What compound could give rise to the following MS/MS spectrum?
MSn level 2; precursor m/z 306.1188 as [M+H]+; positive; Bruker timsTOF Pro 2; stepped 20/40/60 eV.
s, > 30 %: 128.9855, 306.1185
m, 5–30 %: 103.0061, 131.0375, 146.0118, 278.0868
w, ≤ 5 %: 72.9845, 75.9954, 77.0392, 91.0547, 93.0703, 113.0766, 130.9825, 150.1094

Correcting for [M+H]+, the parent compound comes out at 306.1188 - 1.0073 = 305.1115 Da.
38 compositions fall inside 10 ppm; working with C13H18ClF2N3O (+2.9 ppm; RDBE 5).
Peak-by-peak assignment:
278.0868 C11H15ClF2N3O+, loss of ethylene (C2H4)
146.0118 C4H5ClN3O+, loss of C9H14F2
131.0375 C5H8ClN2+, loss of C8H11F2NO
128.9855 C4H2ClN2O+, loss of C9H17F2N
103.0061 C3H4ClN2+, loss of C10H15F2NO
Fragment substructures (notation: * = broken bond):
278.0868 *n1ncc(Cl)c1C(=O)NC1(C(F)F)CCCCC1
146.0118 *NC(=O)c1c(Cl)cnn1*
131.0375 *c1c(Cl)cnn1CC
128.9855 *C(=O)c1c(Cl)cnn1*
Conclusion: 4-chloro-N-[1-(difluoromethyl)cyclohexyl]-1-ethyl-1H-pyrazole-5-carboxamide, C13H18ClF2N3O, CCn1ncc(Cl)c1C(=O)NC1(C(F)F)CCCCC1.
